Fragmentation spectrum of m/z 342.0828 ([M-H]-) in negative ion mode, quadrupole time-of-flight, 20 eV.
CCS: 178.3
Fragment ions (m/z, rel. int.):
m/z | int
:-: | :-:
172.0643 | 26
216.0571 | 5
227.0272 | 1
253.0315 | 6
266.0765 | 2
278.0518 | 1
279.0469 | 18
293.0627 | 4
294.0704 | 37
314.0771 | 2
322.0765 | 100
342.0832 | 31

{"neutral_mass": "343.0903", "precursor_ion": "C16H13FN5OS-", "formula": "C16H14FN5OS", "smiles": "Cc1ccsc1C(=O)Nc1cc(-n2nnnc2C2CC2)ccc1F"}
